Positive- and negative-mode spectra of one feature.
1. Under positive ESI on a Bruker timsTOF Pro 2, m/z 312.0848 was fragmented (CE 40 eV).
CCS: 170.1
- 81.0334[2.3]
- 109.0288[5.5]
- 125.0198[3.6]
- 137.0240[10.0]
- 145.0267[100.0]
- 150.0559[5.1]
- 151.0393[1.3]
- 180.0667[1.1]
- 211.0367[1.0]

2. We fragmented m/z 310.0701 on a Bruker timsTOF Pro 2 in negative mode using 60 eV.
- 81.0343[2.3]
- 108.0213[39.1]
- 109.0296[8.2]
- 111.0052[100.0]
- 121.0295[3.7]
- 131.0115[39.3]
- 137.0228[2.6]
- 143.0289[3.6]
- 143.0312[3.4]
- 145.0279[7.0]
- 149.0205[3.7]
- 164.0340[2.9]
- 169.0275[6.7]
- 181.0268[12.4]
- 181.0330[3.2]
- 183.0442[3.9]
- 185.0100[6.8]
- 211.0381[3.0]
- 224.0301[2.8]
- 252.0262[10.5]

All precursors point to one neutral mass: 311.0775 from 312.0848 as [M+H]+, 311.0774 from 310.0701 as [M-H]-.
Neutral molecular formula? C15H12F3NO3. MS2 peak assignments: from the [M-H]- precursor, 145.0279 C7H4F3-; 131.0115 C6H2F3-; 111.0052 C6HF2-; 109.0296 C6H5O2-; 108.0213 C6H4O2-. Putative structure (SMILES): CN(Cc1cc(F)c(F)c(F)c1)C(=O)c1cc(O)cc(O)c1.
